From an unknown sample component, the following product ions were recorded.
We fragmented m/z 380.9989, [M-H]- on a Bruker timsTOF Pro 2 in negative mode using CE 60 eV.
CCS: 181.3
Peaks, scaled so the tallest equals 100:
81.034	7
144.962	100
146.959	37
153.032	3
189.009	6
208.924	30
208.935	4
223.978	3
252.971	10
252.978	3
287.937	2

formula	C15H12Cl2N4O2S
smiles	c1ccnc(Cn2ccc(NS(=O)(=O)c3cc(Cl)cc(Cl)c3)n2)c1
name	3,5-dichloro-N-{1-[(pyridin-2-yl)methyl]-1H-pyrazol-3-yl}benzene-1-sulfonamide
